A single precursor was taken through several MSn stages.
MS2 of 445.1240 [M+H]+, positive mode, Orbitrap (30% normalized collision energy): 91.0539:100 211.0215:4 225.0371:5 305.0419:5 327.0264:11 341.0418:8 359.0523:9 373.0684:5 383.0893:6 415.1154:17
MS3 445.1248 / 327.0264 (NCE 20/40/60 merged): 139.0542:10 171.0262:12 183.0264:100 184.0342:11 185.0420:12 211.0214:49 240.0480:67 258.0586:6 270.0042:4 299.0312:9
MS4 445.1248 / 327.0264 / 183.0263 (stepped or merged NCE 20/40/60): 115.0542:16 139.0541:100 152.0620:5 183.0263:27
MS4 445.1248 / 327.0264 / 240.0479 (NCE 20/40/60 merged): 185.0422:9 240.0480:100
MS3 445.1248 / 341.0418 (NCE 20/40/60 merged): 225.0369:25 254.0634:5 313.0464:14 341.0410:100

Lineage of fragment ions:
C22H25N2O4S2+, minus C6H14O2 gives C16H11N2O2S2+
C22H25N2O4S2+, minus C5H12O2 gives C17H13N2O2S2+
formula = C22H24N2O4S2
smiles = CCC1(C)Cc2c(sc3nc(SCC(=O)OC)n(Cc4ccccc4)c(=O)c23)CO1
